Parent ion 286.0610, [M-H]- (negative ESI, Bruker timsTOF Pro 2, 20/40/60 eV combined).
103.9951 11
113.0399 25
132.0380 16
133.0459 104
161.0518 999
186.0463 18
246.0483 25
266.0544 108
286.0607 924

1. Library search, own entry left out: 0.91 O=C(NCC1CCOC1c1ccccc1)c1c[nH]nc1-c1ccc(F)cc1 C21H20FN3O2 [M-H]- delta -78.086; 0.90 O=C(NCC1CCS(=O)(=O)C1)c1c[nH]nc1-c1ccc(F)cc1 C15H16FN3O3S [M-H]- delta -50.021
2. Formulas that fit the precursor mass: C12H9F4N3O (+0.4 ppm), C10H19Cl2NO4 (-2.9 ppm), C6H15Cl2N7O2 (+6.4 ppm), C12H15ClFN3S (+8.2 ppm); 41 CHNOPSFCl formulas within 10 ppm
3. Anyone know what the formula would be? C12H9F4N3O
4. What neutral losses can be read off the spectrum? FH (hydrogen fluoride) to 266.0544
5. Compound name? 3-(4-fluorophenyl)-N-(2,2,2-trifluoroethyl)-1H-pyrazole-4-carboxamide
6. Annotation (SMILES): O=C(NCC(F)(F)F)c1c[nH]nc1-c1ccc(F)cc1
